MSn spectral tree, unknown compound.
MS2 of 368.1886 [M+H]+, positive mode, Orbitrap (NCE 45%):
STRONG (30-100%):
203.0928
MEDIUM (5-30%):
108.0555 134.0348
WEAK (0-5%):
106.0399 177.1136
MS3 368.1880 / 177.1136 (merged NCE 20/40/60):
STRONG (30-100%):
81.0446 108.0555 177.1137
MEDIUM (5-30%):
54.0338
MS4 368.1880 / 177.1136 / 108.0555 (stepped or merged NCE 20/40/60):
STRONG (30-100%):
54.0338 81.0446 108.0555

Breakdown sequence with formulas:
C20H23FN5O+, minus C11H10FNO gives C9H13N4+
Question: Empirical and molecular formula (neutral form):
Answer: C20H22FN5O
Question: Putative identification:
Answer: 1-[3-(propan-2-yl)-[1,2,4]triazolo[4,3-a]pyridin-6-yl]-3-[(1r,3r)-3-(3-fluorophenyl)cyclobutyl]urea
Question: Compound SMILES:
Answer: CC(C)c1nnc2ccc(NC(=O)NC3CC(c4cccc(F)c4)C3)cn12
